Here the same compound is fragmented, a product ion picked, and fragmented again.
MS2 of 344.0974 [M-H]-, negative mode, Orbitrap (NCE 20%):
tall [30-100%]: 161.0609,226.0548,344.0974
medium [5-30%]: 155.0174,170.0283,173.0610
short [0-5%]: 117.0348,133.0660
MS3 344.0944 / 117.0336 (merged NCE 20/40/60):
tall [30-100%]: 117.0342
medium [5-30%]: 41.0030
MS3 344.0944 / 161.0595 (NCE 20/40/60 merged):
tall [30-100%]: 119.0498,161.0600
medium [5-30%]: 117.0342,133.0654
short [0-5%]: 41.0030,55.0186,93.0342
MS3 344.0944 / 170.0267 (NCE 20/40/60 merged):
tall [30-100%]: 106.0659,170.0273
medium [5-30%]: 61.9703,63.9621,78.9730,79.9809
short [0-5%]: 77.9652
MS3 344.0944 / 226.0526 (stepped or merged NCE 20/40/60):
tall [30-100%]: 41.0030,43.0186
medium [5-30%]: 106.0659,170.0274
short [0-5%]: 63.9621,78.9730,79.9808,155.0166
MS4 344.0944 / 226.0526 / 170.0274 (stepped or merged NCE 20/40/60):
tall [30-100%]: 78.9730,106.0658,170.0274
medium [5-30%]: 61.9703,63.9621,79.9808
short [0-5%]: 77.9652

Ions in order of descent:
C18H18NO4S-, minus C10H13NO3S gives C8H5O-
Q: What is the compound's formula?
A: C18H19NO4S
Q: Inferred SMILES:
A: Cc1cccc(S(=O)(=O)NCCC(O)c2cc3ccccc3o2)c1
